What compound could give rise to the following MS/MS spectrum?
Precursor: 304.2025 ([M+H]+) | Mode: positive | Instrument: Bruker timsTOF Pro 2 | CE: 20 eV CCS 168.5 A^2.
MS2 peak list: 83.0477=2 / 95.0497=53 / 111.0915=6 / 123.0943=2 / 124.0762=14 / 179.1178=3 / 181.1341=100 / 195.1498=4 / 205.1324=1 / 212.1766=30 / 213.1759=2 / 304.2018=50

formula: C17H25N3O2
smiles: Cc1nn(C)c(C)c1C1OCCC1CNCc1ccoc1C
name: [(2-methylfuran-3-yl)methyl]({[(2S,3R)-2-(1,3,5-trimethyl-1H-pyrazol-4-yl)oxolan-3-yl]methyl})amine
